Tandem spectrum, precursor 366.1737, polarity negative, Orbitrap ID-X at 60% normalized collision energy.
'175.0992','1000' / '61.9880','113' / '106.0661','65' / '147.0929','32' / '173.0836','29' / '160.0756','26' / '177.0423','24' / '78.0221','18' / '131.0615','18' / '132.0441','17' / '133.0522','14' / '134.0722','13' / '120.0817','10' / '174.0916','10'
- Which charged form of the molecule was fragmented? [M-H]-
- Formula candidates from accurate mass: C20H22FN5O (+0.4 ppm), C13H30N5O3PS (+0.8 ppm), C14H27ClF5N3 (-1.1 ppm), C9H25ClF3N9O (-3.5 ppm); 24 CHNOPSFCl formulas within 5 ppm
- State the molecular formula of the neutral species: C20H22FN5O
- Note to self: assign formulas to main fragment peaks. 175.0992 C9H11N4-
- Structure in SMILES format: CC(C)c1nnc2ccc(NC(=O)NC3CC(c4cccc(F)c4)C3)cn12
- What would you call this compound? 1-[3-(propan-2-yl)-[1,2,4]triazolo[4,3-a]pyridin-6-yl]-3-[(1r,3r)-3-(3-fluorophenyl)cyclobutyl]urea
